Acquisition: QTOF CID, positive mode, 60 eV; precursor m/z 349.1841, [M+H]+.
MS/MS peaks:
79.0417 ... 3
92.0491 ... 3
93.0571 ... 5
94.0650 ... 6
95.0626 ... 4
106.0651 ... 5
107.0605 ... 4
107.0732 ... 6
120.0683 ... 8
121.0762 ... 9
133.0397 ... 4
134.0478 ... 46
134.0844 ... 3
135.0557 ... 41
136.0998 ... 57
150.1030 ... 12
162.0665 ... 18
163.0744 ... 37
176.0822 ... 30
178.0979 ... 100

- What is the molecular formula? C18H22F2N4O
- Which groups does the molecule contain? aniline nitrogen, urea, benzene ring, pyridine, aryl fluoride
- Top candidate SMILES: CC(c1cc(F)ccc1F)N(C)C(=O)NCc1ccnc(N(C)C)c1
